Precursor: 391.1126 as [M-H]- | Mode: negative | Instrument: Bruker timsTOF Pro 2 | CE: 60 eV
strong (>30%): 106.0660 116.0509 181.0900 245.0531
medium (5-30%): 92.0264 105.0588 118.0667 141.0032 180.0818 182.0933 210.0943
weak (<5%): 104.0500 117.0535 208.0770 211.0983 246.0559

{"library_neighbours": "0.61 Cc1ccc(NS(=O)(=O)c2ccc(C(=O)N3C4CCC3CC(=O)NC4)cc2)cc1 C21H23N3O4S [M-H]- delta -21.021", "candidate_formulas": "C15H20N8OS2 (-0.7 ppm), C22H20N2O3S (+1.1 ppm), C13H26ClFN2O6S (+3.7 ppm), C19H19ClF2N4O (-4.3 ppm), C14H25ClN6OS2 (-5.4 ppm); 163 CHNOPSFCl formulas within 10 ppm", "formula": "C22H20N2O3S", "precursor_ion": "C22H19N2O3S-", "rdbe": "14", "groups": "amide, aniline nitrogen, sulfonamide, benzene ring", "smiles": "Cc1ccc(NS(=O)(=O)c2ccc(C(=O)N3CCc4ccccc43)cc2)cc1"}
